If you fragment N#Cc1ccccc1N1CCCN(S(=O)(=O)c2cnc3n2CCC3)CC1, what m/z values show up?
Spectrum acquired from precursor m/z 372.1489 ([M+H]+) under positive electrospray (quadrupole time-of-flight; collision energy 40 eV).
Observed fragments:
dominant (> 30 %): 157.077 [C10H9N2+] 159.092 [C10H11N2+] 171.023. intermediate (5–30 %): 68.051 [C4H6N+] 95.061 [C5H7N2+] 107.061 [C6H7N2+] 123.056 129.045 [C8H5N2+] 130.066 [C9H8N+] 131.061 [C8H7N2+] 145.077 [C9H9N2+] 155.028 [C6H7N2OS+] 171.093 [C11H11N2+] 172.096 200.049 200.119 [C12H14N3+] 214.066 228.081 372.150 [C18H22N5O2S+]. minor (≤ 5 %): 127.033 [C5H7N2S+].
Ion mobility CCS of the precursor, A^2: 181.5
